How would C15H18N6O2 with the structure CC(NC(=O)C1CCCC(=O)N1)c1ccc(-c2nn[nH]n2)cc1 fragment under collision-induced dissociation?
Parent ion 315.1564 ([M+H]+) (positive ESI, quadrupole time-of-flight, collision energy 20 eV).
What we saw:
m/z | rel_int % | Ion
----- | ----- | -----
98.060 | 17 | C5H8NO+
128.050 | 3 | C9H6N+
134.097 | 6 | C9H12N+
143.082 | 51 | C6H11N2O2+
145.076 | 100 | C9H9N2+
173.082 | 17 | C9H9N4+
287.151 | 6 | 
315.156 | 4 | C15H19N6O2+
CCS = 170.6
